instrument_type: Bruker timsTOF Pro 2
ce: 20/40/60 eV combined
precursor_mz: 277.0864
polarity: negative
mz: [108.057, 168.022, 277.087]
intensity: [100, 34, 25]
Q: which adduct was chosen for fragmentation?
[M-H]-
Formula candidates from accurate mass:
C6H14F4N6S (0.0 ppm), C13H15ClN4O (+0.9 ppm), C10H18F4O2S (-9.7 ppm); 33 CHNOPSFCl formulas within 10 ppm
Molecular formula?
C13H15ClN4O
Parent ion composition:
C13H14ClN4O-
Structure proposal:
CC(C)(NC(=O)c1cc(Cl)ccc1C)c1nnc[nH]1
Can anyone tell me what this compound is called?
5-chloro-2-methyl-N-[2-(4H-1,2,4-triazol-3-yl)propan-2-yl]benzamide
